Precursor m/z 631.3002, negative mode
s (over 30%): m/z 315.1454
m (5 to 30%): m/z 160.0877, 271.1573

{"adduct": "[2M-H]-", "neutral_mass": "316.1535", "formula": "C16H20N4O3", "fragments": "315.1454 C16H19N4O3-; 271.1573 C15H19N4O-; 160.0877 C9H10N3-", "rdbe": "9", "smiles": "c1(C)nn2c(C)cc(C)nc2c1C(=O)N1CCC(C(=O)O)CC1", "name": "1-{2,5,7-trimethylpyrazolo[1,5-a]pyrimidine-3-carbonyl}piperidine-4-carboxylic acid", "instrument": "Bruker timsTOF Pro 2", "collision_energy": "60 eV", "ccs": "241.8"}
